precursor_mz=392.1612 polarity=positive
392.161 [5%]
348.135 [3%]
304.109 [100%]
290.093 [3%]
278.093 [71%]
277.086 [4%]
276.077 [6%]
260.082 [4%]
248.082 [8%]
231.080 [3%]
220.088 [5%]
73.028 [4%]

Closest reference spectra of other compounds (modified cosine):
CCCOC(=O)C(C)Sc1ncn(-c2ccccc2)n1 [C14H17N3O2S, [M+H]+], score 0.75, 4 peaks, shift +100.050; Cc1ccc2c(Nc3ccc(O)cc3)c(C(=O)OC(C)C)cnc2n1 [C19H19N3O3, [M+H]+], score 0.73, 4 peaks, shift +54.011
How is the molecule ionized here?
[M+H]+
Mass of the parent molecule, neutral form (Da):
391.1532
Neutral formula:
C22H21N3O4
What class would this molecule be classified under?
Benzodiazines
Give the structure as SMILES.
C#Cc1cccc(Nc2ncnc3cc4c(cc23)OCCOCCOCCO4)c1
Compound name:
Icotinib
Instrument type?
Orbitrap ID-X
Which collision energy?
45% (normalized)
